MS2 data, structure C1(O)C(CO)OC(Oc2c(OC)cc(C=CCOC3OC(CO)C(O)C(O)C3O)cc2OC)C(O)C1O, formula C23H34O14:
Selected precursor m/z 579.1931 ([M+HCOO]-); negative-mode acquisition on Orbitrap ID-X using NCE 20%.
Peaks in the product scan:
- WEAK, <5%: 44.9978 [CHO2-], 59.0135 [C2H3O2-], 71.0136 [C3H3O2-], 131.0346 [C5H7O4-], 209.0813 [C11H13O4-]
- MEDIUM, 5-30%: 89.0241 [C3H5O3-], 101.0241 [C4H5O3-], 113.0241 [C5H5O3-], 119.0347 [C4H7O4-], 143.0347 [C6H7O4-], 161.0452 [C6H9O5-]
- STRONG, >30%: 179.0556 [C6H11O6-]
